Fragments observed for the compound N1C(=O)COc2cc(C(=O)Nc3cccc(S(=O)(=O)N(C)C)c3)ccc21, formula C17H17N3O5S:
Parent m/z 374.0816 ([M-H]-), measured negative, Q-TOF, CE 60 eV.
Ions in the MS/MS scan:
peak_mz = 266.0700 224.0593 223.0506 210.0805 209.0721 197.0492 148.0395 147.0320 134.0250 120.0474 120.0441 118.0293 117.0221 106.0297 91.0428 90.0348
rel_int = 21 15 7 30 44 3 17 45 5 6 3 6 4 54 11 100
Collision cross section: 191.5
